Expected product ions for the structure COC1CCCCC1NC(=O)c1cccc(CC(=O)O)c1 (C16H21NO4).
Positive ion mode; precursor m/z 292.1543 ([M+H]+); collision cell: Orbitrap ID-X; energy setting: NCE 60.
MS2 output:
m/z 79.0539 intensiteit 100.0 [C6H7+]
m/z 163.0383 intensiteit 80.8 [C9H7O3+]
m/z 107.0487 intensiteit 42.5 [C7H7O+]
m/z 81.0695 intensiteit 21.8 [C6H9+]
m/z 89.0382 intensiteit 20.6 [C7H5+]
m/z 134.0595 intensiteit 14.9 [C8H8NO+]
m/z 135.0435 intensiteit 14.8 [C8H7O2+]
m/z 91.0538 intensiteit 10.1 [C7H7+]
